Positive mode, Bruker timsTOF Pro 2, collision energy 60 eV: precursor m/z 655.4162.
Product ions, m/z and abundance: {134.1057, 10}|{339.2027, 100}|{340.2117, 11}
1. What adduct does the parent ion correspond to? [2M+Na]+
2. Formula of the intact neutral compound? C19H28N2O2
3. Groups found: amide; benzene ring; piperidine
4. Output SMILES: CC(=O)NCC1CCN(C(=O)C(C)(C)c2ccccc2C)CC1
5. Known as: N-({1-[2-methyl-2-(2-methylphenyl)propanoyl]piperidin-4-yl}methyl)acetamide
